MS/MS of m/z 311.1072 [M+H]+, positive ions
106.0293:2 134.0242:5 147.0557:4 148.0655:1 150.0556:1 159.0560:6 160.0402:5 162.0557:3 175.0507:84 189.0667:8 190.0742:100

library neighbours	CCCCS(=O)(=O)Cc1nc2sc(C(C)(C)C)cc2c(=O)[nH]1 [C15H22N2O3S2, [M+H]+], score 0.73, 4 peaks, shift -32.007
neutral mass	310.0987
candidate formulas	C14H24ClFS2 (+2.3 ppm), C14H18N2O4S (+3.9 ppm), C11H16F2N2O6 (+7.4 ppm); 56 CHNOPSFCl formulas within 10 ppm
formula	C14H18N2O4S
smiles	CCCCS(=O)(=O)Cc1nc2ccc(OC)cc2c(=O)[nH]1
instrument	Bruker timsTOF Pro 2
collision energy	40 eV
